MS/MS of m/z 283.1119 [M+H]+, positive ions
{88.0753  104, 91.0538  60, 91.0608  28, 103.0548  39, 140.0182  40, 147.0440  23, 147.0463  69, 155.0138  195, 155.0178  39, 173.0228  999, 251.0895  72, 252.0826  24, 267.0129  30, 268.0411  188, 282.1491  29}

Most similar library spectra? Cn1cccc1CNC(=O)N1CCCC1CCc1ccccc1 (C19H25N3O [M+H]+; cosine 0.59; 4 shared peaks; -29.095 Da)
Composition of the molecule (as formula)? C13H18N2O3S
Exercise: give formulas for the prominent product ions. 251.0895 C12H15N2O2S+, 155.0178 C7H7O2S+, 140.0182 C6H6NOS+, 91.0538 C7H7+, 88.0753 C4H10NO+
Which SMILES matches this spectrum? COCCN(CCC#N)S(=O)(=O)c1ccc(C)cc1
Instrument: Bruker timsTOF Pro 2
CE: 20 eV
Collision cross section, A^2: 167.6
